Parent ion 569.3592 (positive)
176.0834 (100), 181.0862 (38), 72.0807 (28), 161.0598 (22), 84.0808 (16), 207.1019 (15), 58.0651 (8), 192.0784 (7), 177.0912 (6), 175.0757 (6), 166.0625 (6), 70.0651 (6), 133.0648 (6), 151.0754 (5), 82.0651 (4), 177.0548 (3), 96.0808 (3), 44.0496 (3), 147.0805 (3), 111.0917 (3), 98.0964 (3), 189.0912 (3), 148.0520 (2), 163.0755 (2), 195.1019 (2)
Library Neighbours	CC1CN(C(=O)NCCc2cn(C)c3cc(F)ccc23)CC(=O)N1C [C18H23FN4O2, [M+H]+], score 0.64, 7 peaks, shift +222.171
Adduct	[M+H]+
Formula	C33H48N2O6
Fragments	207.1019 C12H15O3+; 192.0784 C11H12O3+; 181.0862 C10H13O3+; 176.0834 C11H12O2+; 161.0598 C10H9O2+; 84.0808 C5H10N+; 72.0807 C4H10N+; 58.0651 C3H8N+
Smiles	COc1cc(C=CCCCN2CCCN(CCCC=Cc3cc(OC)c(OC)c(OC)c3)CC2)cc(OC)c1OC
Instrument	Orbitrap ID-X
Collision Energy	NCE 60
